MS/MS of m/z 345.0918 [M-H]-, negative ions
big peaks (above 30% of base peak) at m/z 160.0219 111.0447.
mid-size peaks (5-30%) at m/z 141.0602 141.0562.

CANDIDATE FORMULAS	C17H18N2O4S (+1.0 ppm), C13H24ClFO5S (-7.6 ppm), C13H14N8O2S (+8.8 ppm), C10H19FN2O10 (-9.5 ppm); 93 CHNOPSFCl formulas within 10 ppm
FORMULA	C17H18N2O4S
SMILES	O=C(O)CC1(NC(=O)c2cc(-c3ccccc3)ns2)CCOCC1
INSTRUMENT	Bruker timsTOF Pro 2
COLLISION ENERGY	40 eV
CCS	185.4
